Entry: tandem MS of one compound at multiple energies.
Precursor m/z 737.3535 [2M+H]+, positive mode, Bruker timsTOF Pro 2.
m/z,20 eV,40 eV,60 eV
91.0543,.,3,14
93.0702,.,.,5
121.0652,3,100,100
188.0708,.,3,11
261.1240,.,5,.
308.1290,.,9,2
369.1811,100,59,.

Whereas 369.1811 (C21H25N2O4+) is the most intense fragment under gentle conditions, 121.0652 (C8H9O+) prevails under harsh ones.
Q: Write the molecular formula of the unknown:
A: C21H24N2O4
Q: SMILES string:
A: COc1ccccc1CN(CCO)C(=O)c1ccc2c(c1)NC(=O)C2(C)C
